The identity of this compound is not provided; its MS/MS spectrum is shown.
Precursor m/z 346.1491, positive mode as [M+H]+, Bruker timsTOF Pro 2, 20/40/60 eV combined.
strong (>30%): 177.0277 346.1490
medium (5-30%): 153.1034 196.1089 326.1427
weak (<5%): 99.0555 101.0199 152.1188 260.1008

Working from [M+H]+: M = 346.1491 - 1.0073 = 345.1418 Da.
There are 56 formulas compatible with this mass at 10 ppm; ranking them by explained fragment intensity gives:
C15H22F2N3O2P +0.2 ppm, 100%
C14H18F3N5O2 +1.6 ppm, 100%
C9H21F2N7O3S +6.8 ppm, 100%
Parsimony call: C14H18F3N5O2 (+1.6 ppm, RDBE 7) beats C15H22F2N3O2P, which covers the fragments equally but needs more heteroatom kinds.
Fragment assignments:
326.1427 C14H18F2N5O2+, loss of hydrogen fluoride (FH)
260.1008 C11H13F3N3O+, loss of C3H6N2O
196.1089 C9H14N3O2+, loss of C5H5F3N2
177.0277 C6H4F3N2O+, loss of C8H15N3O
99.0555 C4H7N2O+, loss of C10H12F3N3O
So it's Cn1cc(C(=O)N2CCCC(N3CCNC3=O)C2)c(C(F)(F)F)n1, which fits C14H18F3N5O2.
